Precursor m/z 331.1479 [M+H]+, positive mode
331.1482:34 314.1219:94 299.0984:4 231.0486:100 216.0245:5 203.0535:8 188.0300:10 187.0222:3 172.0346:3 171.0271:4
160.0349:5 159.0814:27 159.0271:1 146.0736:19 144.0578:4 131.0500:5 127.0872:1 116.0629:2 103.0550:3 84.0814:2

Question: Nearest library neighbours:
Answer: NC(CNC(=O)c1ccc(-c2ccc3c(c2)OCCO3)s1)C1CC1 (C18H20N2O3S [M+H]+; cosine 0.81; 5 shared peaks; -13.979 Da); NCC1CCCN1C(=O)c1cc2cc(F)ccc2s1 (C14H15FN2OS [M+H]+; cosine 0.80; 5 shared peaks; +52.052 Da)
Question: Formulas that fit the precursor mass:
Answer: C16H16F2N6 (+0.5 ppm), C18H22N2O2S (+1.3 ppm), C16H24FO4P (+3.0 ppm), C15H20F2N2O4 (+4.6 ppm), C10H18F4N6O2 (-6.4 ppm); 58 CHNOPSFCl formulas within 10 ppm
Question: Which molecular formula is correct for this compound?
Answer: C18H22N2O2S
Question: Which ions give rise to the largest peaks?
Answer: 314.1219 C18H20NO2S+; 231.0486 C13H11O2S+; 188.0300 C11H8OS+
Question: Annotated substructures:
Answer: amide; methoxy; primary amine; benzene ring; pyrrolidine; thiophene
Question: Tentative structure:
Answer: COc1ccc(-c2cc(C(=O)N3CCCC3CN)sc2C)cc1
Question: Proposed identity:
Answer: 1-{1-[4-(4-methoxyphenyl)-5-methylthiophene-2-carbonyl]pyrrolidin-2-yl}methanamine
Question: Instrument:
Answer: Bruker timsTOF Pro 2
Question: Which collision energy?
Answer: 20/40/60 eV combined
Question: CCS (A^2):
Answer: 187.6
